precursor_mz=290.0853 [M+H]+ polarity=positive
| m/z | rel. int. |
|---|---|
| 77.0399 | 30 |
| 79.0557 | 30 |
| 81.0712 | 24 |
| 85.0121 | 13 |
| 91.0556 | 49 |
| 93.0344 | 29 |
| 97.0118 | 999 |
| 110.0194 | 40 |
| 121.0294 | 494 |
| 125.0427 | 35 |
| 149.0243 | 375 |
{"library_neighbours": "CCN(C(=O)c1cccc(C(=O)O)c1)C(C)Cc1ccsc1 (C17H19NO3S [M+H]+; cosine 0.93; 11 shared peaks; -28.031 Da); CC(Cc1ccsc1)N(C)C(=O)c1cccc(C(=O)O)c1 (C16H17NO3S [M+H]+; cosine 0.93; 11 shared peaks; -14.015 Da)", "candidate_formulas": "C13H9F2N5O (+1.8 ppm), C15H15NO3S (+2.6 ppm), C12H14ClF2N3O (-4.6 ppm); 36 CHNOPSFCl formulas within 10 ppm", "formula": "C15H15NO3S", "fragments": "149.0243 C8H5O3+, 125.0427 C7H9S+, 121.0294 C7H5O2+, 110.0194 C6H6S+, 97.0118 C5H5S+, 91.0556 C7H7+, 79.0557 C6H7+", "diagnostic_ions": "77.0399 = phenyl", "smiles": "c12cc(C(=O)NC(C)Cc3cccs3)ccc1OCO2", "name": "N-[1-(thiophen-2-yl)propan-2-yl]-1,3-dioxaindane-5-carboxamide", "instrument": "Bruker timsTOF Pro 2", "collision_energy": "60 eV", "ccs": "163.3"}
